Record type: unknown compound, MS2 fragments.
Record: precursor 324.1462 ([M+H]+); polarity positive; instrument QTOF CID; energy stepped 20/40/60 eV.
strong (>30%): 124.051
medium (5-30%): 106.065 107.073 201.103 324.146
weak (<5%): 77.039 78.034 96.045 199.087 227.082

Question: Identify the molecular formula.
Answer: C17H17N5O2
Question: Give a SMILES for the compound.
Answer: CN(C(=O)c1cnn(C)c1N)c1ccc(Oc2ccccn2)cc1
